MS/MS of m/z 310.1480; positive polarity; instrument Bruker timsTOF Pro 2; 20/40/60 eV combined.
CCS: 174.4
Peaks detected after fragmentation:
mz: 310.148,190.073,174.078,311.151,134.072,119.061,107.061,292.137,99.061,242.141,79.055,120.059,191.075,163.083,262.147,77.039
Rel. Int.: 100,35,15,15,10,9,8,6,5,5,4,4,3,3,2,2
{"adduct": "[M+H]+", "formula": "C14H17F2N5O", "smiles": "Cn1ccnc1-c1cc(NC(=O)C2(C(F)F)CCCC2)[nH]n1"}
